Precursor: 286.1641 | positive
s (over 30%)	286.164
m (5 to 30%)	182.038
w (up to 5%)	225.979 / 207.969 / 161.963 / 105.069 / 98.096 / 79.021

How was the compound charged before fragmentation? [M+Na]+
Candidate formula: C13H21N5O
Precursor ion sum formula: C13H21N5NaO+
Proposed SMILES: n1(C)cc(CN2CCC(C(=O)N3CCCC3)C2)nn1
Which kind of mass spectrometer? Orbitrap ID-X
Energy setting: NCE 20
